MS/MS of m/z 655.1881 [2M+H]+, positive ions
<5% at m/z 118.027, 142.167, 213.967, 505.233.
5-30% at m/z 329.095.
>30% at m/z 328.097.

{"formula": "C13H17N3O5S", "rdbe": "7", "smiles": "Cc1cc(S(=O)(=O)N2CCOC(c3nnc(C)o3)C2)c(C)o1", "instrument": "Bruker timsTOF Pro 2", "collision_energy": "20 eV", "ccs": "234.7"}
